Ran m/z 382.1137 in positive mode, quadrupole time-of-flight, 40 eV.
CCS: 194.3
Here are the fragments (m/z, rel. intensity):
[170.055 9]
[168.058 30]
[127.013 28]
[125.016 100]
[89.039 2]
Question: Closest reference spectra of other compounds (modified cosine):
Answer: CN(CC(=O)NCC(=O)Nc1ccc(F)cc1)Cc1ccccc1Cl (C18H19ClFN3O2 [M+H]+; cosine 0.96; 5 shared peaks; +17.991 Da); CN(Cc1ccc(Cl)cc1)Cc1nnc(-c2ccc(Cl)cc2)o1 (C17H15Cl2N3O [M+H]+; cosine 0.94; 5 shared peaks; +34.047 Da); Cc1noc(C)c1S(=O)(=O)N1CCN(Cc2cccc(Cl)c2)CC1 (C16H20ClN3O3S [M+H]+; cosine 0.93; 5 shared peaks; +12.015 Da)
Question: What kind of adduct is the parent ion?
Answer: [M+H]+
Question: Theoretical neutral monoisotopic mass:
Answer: 381.1056
Question: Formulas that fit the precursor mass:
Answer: C18H18ClF2N3O2 (+2.3 ppm), C18H21ClFN3OS (-3.6 ppm), C10H23Cl2F2N7S (-4.3 ppm), C9H22F2N5O5PS (+4.4 ppm), C16H26Cl2NO3P (+9.7 ppm); 132 CHNOPSFCl formulas within 10 ppm
Question: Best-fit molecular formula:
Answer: C18H18ClF2N3O2
Question: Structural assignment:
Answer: O=C(CN(C)Cc1cccc(Cl)c1)NCC(=O)Nc1ccc(F)c(F)c1
